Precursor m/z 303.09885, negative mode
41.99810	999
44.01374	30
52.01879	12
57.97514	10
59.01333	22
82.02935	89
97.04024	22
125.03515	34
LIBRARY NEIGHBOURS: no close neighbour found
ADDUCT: [M-H]-
FORMULA: C15H16N2O5
PRECURSOR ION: C15H15N2O5-
GROUPS: carboxylic acid; amide; methoxy; benzene ring
SMILES: COc1cccc(C(CC(=O)O)NC(=O)c2ncoc2C)c1
INSTRUMENT: Orbitrap ID-X
COLLISION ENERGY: NCE 60%
